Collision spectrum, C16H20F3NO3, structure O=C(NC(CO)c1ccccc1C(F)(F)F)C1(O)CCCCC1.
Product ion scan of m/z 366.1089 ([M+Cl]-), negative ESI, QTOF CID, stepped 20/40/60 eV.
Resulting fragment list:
{"productMz": [300.123,366.110,330.133,145.027,97.065,142.029,162.036,95.050], "intensity": [1.00,0.58,0.51,0.42,0.08,0.08,0.03,0.02], "ann": ["C15H17F3NO2-","","C16H19F3NO3-","C7H4F3-","C6H9O-","C9H4NO-","C9H5FNO-","C6H7O-"]}
